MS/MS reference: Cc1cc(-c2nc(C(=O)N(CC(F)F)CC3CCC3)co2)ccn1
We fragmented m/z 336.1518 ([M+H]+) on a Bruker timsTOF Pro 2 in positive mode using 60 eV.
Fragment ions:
intense (30-100%): [93.058 / 119.061 [C7H7N2+]]
moderate (5-30%): [147.056 / 216.078 [C11H10N3O2+] / 160.072 / 174.067 / 121.053 / 133.077 [C8H9N2+] / 188.083 / 92.050 [C6H6N+]]
faint (0-5%): [132.068 [C8H8N2+] / 201.054]
CCS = 184.2
